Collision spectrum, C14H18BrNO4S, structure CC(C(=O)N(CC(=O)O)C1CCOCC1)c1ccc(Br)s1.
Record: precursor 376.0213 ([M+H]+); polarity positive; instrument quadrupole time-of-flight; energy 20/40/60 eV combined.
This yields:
major (above 30% of base peak): 188.9377 [C6H6BrS+]
moderate (5-30%): 110.0187 [C6H6S+]; 160.0979 [C7H14NO3+]; 291.9661 [C9H11BrNO3S+]
minor (below 5%): 109.0104 [C6H5S+]; 376.0244 [C14H19BrNO4S+]
CCS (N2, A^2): 174.5
